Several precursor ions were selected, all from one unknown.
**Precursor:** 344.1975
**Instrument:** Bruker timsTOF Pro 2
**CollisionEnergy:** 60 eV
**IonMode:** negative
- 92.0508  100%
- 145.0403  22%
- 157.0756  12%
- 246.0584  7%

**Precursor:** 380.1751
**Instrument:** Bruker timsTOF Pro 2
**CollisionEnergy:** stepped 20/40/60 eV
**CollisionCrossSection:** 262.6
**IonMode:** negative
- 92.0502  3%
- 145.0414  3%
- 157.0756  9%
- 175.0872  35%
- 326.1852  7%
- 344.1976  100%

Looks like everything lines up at 345.2048 from 344.1975 as [M-H]-; 345.2057 from 380.1751 as [M+Cl]- neutral.
1. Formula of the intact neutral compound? C19H27N3O3
2. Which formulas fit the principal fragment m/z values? from the [M-H]- precursor, 157.0756 C10H9N2-, 145.0403 C8H5N2O-, 92.0508 C6H6N-
3. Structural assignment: O=C(CN1CCCC(CCO)C1)Nc1ccccc1C(=O)NC1CC1
